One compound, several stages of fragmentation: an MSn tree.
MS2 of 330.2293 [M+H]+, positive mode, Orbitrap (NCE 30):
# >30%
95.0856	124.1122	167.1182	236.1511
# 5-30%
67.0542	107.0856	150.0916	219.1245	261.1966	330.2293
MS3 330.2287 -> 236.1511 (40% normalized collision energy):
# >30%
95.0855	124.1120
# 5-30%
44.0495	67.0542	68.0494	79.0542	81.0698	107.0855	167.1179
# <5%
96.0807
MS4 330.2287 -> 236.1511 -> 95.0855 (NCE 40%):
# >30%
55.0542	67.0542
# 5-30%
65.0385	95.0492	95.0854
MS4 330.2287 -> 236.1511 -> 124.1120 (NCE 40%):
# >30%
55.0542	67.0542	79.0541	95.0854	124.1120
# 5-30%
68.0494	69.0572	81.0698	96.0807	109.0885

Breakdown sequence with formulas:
C18H28N5O+ -(C7H10)-> C11H18N5O+ -(C4H7N5O)-> C7H11+
C18H28N5O+ -(C7H10)-> C11H18N5O+ -(C3H4N4O)-> C8H14N+
- What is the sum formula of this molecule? C18H27N5O
- SMILES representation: C1N(C(=O)NC2CCCC23CC3)CC(Cn2cnnc2)C12CCC2
